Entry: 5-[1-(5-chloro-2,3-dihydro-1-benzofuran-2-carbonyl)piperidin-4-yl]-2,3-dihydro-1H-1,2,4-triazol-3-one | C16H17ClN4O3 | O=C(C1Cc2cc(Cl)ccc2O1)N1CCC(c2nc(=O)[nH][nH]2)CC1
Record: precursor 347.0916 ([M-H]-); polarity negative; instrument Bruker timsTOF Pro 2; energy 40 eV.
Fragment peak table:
big peaks (30-100%): [167.0939 [C7H11N4O-]]
mid-size peaks (5-30%): [153.0108 [C8H6ClO-] 150.9945 [C8H4ClO-]]
small peaks (0-5%): [196.0174 [C9H7ClNO2-] 138.0669 [C6H8N3O-]]
CCS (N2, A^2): 190.0
